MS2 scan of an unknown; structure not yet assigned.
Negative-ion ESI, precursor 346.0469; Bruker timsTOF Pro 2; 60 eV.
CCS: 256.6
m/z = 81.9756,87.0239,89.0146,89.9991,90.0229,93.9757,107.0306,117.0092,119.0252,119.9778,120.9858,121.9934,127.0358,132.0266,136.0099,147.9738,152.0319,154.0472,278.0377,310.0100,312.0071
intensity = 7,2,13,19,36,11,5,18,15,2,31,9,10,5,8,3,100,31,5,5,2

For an [M-H]- ion, the uncharged species has mass 346.0469 + 1.0073 = 347.0542 Da.
The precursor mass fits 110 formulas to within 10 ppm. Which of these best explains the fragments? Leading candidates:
C16H11F2N3O2S +0.5 ppm, 100%
C13H12F3N3O3S -2.8 ppm, 100%
C11H12ClF2N7S +3.0 ppm, 99%
Tied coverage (C16H11F2N3O2S / C13H12F3N3O3S). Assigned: C16H11F2N3O2S | +0.5 ppm | RDBE 12
Peak-by-peak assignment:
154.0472 C8H6F2N-, loss of C8H4N2O2S
152.0319 C8H4F2N-, loss of C8H6N2O2S
136.0099 C6H4N2S-, loss of C10H6F2NO2
127.0358 C7H5F2-, loss of C9H5N3O2S
120.9858 C5HN2S-, loss of C11H9F2NO2
119.0252 C6H3N2O-, loss of C10H7F2NOS
117.0092 C6HN2O-, loss of C10H9F2NOS
90.0229 C5H2N2-, loss of C11H8F2NO2S
89.0146 C5HN2-, loss of C11H9F2NO2S
Explained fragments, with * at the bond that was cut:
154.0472 *N1CCc2c(F)cc(F)cc21
152.0319 *N1CCc2c(F)cc(F)cc21
127.0358 *Cc1c(*)cc(F)cc1F
119.0252 *c1[nH]c(=O)c(*)cc1C#N
The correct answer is 5-(4,6-difluoro-2,3-dihydro-1H-indole-1-carbonyl)-2-(methylsulfanyl)-6-oxo-1,6-dihydropyridine-3-carbonitrile, C16H11F2N3O2S, SMILES CSc1[nH]c(=O)c(C(=O)N2CCc3c(F)cc(F)cc32)cc1C#N.
